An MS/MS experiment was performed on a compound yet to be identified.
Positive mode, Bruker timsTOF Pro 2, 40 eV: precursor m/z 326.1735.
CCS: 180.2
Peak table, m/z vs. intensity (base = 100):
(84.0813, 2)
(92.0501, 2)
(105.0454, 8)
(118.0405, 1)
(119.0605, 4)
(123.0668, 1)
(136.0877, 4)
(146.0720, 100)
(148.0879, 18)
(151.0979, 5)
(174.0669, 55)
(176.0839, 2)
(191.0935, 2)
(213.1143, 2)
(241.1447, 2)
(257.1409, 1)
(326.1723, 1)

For [M+H]+ the neutral molecule weighs 326.1735 - 1.0073 = 325.1662.
Mass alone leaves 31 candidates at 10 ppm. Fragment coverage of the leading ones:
C13H20FN7O2 -0.1 ppm, 100%
C14H24N5O2P -1.7 ppm, 98%
C16H19N7O +3.4 ppm, 100%
Rather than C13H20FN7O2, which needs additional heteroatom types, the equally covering C16H19N7O is selected (+3.4 ppm, RDBE 11).
My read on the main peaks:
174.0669 C9H8N3O+, loss of C7H12N4
151.0979 C7H11N4+, loss of C9H9N3O
148.0879 C8H10N3+, loss of C8H10N4O
146.0720 C8H8N3+, loss of C8H12N4O
136.0877 C7H10N3+, loss of C9H10N4O
119.0605 C7H7N2+, loss of C9H13N5O
105.0454 C6H5N2+, loss of C10H15N5O
Here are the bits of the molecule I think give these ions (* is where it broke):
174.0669 *C(=O)c1cc(C)nc2c1cnn2C
151.0979 *N1CCCCC1c1nc[nH]n1
148.0879 *c1cc(C)nc2c1cnn2C
146.0720 *c1cc(C)nc2c1cnn2C
The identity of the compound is Cc1cc(C(=O)N2CCCCC2c2nc[nH]n2)c2cnn(C)c2n1, formula C16H19N7O.
Without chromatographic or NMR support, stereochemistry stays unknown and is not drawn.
